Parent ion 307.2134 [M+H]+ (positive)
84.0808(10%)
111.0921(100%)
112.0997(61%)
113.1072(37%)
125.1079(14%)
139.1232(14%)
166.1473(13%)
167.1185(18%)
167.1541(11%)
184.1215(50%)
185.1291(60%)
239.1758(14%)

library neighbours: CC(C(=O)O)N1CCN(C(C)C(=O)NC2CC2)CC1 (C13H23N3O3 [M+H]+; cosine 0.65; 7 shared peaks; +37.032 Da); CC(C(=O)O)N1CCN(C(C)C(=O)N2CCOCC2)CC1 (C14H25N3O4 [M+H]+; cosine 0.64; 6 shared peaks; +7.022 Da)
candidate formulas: C16H26N4O2 (+1.8 ppm), C14H31N2O3P (-3.6 ppm), C13H30N4O2S (-9.2 ppm); 11 CHNOPSFCl formulas within 10 ppm
formula: C16H26N4O2
precursor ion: C16H27N4O2+
name: 2-(cyclopropylmethoxy)-1-[4-ethyl-3-(1H-imidazol-2-yl)piperazin-1-yl]propan-1-one
smiles: CCN1CCN(C(=O)C(C)OCC2CC2)CC1c1ncc[nH]1
instrument: Bruker timsTOF Pro 2
collision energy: 40 eV
ccs: 170.3
